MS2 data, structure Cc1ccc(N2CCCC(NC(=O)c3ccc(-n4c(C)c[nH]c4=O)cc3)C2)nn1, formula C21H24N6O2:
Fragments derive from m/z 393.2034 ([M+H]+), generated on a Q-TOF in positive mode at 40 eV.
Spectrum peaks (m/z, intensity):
(201.0666,100) (176.1187,24) (173.0714,12) (122.0719,5) (148.0875,4) (393.2044,3) (284.1399,3) (194.1295,2)
Ion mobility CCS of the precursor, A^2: 190.8
